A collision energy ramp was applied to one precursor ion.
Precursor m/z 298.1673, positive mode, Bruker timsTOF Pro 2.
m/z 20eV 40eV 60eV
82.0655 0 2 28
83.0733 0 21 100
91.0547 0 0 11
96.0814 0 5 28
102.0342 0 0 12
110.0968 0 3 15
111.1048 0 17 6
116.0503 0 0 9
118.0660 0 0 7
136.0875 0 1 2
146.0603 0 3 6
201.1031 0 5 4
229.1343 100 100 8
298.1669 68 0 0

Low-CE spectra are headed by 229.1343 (C14H17N2O+); high-CE spectra are headed by 83.0733 (C5H9N+).
Q: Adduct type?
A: [M+H]+
Q: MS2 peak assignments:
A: 229.1343 C14H17N2O+; 111.1048 C7H13N+; 110.0968 C7H12N+; 102.0342 C7H4N+; 96.0814 C6H10N+; 91.0547 C7H7+; 83.0733 C5H9N+; 82.0655 C5H8N+
Q: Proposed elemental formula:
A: C16H19N5O
Q: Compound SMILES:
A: N#Cc1ccc(OCCN2CCCCC2c2nnc[nH]2)cc1
